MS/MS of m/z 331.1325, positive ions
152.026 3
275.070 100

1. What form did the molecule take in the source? [M+H]+
2. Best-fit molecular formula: C17H19ClN4O
3. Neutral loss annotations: C4H8 (butene) to 275.070
4. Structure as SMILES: CCCCOc1nnc(C)c2c(C)n(-c3ccccc3Cl)nc12
5. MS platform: Orbitrap ID-X
6. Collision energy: NCE 45
